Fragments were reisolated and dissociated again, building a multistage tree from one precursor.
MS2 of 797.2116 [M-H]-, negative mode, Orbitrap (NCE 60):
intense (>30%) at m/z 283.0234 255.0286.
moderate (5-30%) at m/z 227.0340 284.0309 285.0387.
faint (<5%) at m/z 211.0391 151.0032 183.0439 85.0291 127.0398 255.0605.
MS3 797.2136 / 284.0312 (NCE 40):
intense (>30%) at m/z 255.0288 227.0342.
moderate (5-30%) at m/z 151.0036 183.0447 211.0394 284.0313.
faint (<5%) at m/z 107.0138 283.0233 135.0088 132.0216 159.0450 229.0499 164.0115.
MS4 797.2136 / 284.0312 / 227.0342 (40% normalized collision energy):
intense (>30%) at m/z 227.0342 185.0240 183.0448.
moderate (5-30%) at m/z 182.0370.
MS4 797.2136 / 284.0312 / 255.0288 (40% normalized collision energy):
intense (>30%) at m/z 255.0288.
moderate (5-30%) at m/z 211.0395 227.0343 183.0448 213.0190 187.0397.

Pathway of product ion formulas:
C35H41O21-, minus C20H33O15 gives C15H8O6-, minus CHO gives C14H7O5-
formula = C35H42O21
smiles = CC(=O)OCC1OC(Oc2c(-c3ccc(O)cc3)oc3cc(OC4OC(CO)C(O)C(O)C4O)cc(O)c3c2=O)C(OC2OC(C)C(O)C(O)C2O)C(O)C1O
